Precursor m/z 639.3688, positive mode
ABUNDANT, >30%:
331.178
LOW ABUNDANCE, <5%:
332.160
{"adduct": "[2M+Na]+", "neutral_mass": "308.1889", "formula": "C20H24N2O", "instrument": "Bruker timsTOF Pro 2", "collision_energy": "stepped 20/40/60 eV", "ccs": "278.1"}
